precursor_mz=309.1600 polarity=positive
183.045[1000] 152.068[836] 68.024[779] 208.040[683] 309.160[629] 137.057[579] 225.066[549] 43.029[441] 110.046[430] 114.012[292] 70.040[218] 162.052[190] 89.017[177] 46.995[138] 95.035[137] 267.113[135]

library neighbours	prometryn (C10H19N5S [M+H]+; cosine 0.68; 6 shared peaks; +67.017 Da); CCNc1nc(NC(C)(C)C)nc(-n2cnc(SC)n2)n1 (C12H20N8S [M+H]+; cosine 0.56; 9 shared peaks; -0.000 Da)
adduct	[M+H]+
candidate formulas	C19H20N2O2 (+0.8 ppm), C12H20N8S (-1.4 ppm), C14H23F3N2S (-2.2 ppm), C16H21FN2O3 (-2.9 ppm), C14H21ClN6 (+3.6 ppm); 13 CHNOPSFCl formulas within 5 ppm
formula	C12H20N8S
fragments	225.066 C6H9N8S+; 208.040 C6H6N7S+; 68.024 C2H2N3+
smiles	CSc1ncn(-c2nc(NC(C)C)nc(NC(C)C)n2)n1
name	6-[3-(METHYLSULFANYL)-1H-1,2,4-TRIAZOL-1-YL]-N2,N4-BIS(PROPAN-2-YL)-1,3,5-TRIAZINE-2,4-DIAMINE
instrument	Orbitrap ID-X, MSn scans merged into one pseudo-MS2
collision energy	NCE 20/40/45/60 merged
